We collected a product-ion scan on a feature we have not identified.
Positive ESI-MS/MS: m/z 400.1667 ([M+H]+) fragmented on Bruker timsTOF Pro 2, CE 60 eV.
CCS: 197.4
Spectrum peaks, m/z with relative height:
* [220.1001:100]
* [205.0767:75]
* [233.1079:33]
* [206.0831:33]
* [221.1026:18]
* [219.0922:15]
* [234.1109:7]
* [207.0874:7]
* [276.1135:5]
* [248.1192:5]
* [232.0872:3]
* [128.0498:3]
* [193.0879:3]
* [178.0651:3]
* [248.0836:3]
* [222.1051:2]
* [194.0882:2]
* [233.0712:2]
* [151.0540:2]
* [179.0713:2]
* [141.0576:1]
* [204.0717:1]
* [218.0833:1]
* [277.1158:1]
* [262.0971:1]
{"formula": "C24H21N3O3", "smiles": "c1cccc(OC)c1OCCNC(=O)c1cc(-c2cccnc2)nc2ccccc12"}
